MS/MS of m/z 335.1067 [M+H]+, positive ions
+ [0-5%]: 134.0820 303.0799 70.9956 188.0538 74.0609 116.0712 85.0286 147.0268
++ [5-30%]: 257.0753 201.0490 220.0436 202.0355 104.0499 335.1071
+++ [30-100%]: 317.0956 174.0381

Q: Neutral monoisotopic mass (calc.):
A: 334.0987
Q: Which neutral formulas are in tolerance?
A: C16H18N2O4S (+2.1 ppm), C12H17F2N4O3P (-3.6 ppm), C11H24FO6PS (-6.3 ppm); 88 CHNOPSFCl formulas within 10 ppm
Q: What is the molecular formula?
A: C16H18N2O4S
Q: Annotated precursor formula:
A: C16H19N2O4S+
Q: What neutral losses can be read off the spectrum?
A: H2O (water) to 317.0956
Q: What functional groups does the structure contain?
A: ester, amide, alcohol, methoxy, benzene ring, thiazole
Q: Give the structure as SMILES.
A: COC(=O)C(C)(CO)NC(=O)Cc1csc(-c2ccccc2)n1
Q: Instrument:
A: Bruker timsTOF Pro 2
Q: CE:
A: 20/40/60 eV combined
Q: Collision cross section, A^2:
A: 178.8
